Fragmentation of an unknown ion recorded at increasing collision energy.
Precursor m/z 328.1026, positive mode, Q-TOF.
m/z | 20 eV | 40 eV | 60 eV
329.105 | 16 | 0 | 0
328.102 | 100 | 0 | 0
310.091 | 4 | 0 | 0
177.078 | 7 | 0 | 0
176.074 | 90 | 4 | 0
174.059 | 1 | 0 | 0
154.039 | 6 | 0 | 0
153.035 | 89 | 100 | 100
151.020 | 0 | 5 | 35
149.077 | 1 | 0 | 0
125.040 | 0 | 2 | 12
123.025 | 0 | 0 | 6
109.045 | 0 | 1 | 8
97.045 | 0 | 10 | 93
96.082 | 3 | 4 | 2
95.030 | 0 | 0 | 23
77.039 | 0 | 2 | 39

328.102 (C15H19FNO4S+) is most intense at low collision energy but is overtaken by 153.035 (C8H6FO2+) at high collision energy.
Name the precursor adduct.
[M+H]+
Exercise: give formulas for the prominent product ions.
176.074 C7H14NO2S+; 153.035 C8H6FO2+; 151.020 C8H4FO2+; 125.040 C7H6FO+; 97.045 C6H6F+; 95.030 C6H4F+
Deduce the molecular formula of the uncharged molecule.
C15H18FNO4S
Proposed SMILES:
C=CCN(Cc1ccc(F)cc1C(=O)O)C1CCS(=O)(=O)C1
Identify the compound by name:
2-{[(1,1-dioxo-1lambda6-thiolan-3-yl)(prop-2-en-1-yl)amino]methyl}-5-fluorobenzoic acid
